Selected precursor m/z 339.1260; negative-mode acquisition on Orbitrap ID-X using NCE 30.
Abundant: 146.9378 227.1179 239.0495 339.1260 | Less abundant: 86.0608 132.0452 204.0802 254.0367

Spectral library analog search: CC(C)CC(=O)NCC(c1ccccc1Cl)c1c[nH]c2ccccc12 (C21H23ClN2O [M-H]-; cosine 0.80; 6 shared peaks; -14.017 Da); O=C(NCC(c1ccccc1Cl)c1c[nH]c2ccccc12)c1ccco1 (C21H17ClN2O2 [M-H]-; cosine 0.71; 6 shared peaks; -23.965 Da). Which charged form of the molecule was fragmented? [M-H]-. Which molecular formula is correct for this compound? C20H21ClN2O. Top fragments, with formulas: 227.1179 C14H15N2O-, 204.0802 C15H10N-, 86.0608 C4H8NO-. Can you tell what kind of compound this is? Indoles. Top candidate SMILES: CC(C)C(=O)NCC(c1ccccc1Cl)c1c[nH]c2ccccc12.
